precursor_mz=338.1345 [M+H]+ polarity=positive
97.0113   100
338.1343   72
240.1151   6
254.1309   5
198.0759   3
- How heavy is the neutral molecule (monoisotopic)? 337.1260
- Formula: C16H20FN3O2S
- Assign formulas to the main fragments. 254.1309 C12H17FN3O2+, 240.1151 C11H15FN3O2+
- Propose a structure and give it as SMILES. N1(Cc2cccs2)CC(F)CC1CN(C)C(=O)c1cc(C)no1
- Name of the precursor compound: N-{[(2S,4S)-4-fluoro-1-[(thiophen-2-yl)methyl]pyrrolidin-2-yl]methyl}-N,3-dimethyl-1,2-oxazole-5-carboxamide
- Instrument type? Bruker timsTOF Pro 2
- Which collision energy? 20 eV
